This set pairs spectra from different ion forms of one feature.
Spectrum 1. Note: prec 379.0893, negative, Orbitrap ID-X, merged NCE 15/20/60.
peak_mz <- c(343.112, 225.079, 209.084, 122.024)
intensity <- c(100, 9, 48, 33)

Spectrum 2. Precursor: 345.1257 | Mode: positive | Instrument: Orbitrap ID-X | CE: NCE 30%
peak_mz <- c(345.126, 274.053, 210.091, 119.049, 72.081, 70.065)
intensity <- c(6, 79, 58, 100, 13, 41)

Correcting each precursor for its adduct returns 344.1199 from 379.0893 as [M+Cl]-, 344.1184 from 345.1257 as [M+H]+.
formula	C18H20N2O3S
fragments	from the [M+Cl]- precursor, 343.112 C18H19N2O3S-
smiles	Cc1cccc(C(=O)Nc2ccc(S(=O)(=O)N3CCCC3)cc2)c1
